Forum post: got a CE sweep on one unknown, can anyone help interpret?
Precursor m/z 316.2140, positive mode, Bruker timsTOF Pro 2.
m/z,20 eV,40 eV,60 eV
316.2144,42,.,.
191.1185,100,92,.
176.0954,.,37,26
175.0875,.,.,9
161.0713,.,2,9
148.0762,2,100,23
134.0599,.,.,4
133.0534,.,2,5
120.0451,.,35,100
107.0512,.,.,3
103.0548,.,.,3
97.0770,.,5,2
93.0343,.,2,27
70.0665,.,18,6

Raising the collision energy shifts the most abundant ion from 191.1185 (C11H15N2O+) to 120.0451 (C7H6NO+).
adduct: [M+H]+
fragments: 191.1185 C11H15N2O+, 148.0762 C9H10NO+, 120.0451 C7H6NO+, 93.0343 C6H5O+, 70.0665 C4H8N+
formula: C17H25N5O
smiles: c1(N2CCN(Cc3nnc(C(C)C)n3C)CC2)ccc(O)cc1
name: 4-(4-{[4-methyl-5-(propan-2-yl)-4H-1,2,4-triazol-3-yl]methyl}piperazin-1-yl)phenol
